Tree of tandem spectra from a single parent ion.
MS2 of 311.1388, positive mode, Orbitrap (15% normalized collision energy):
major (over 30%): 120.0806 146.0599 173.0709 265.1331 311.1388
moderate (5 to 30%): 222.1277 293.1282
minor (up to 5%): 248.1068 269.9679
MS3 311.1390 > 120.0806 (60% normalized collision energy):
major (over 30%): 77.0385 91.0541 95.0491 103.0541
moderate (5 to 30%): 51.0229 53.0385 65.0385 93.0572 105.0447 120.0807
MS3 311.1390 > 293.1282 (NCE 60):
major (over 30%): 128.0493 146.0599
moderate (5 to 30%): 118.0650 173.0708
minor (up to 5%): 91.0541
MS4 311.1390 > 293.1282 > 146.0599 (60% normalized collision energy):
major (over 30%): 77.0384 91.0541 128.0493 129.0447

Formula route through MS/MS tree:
C18H19N2O3+ -(C10H9NO3)-> C8H10N+
C18H19N2O3+ -(H2O)-> C18H17N2O2+ -(C9H9NO)-> C9H8NO+
- State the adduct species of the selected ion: [M+H]+
- Which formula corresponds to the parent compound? C18H18N2O3
- Annotated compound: N-(2,3-dihydro-1H-indol-1-ylcarbonyl)-L-phenylalanine
- Enter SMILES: O=C(O)C(Cc1ccccc1)NC(=O)N1CCc2ccccc21
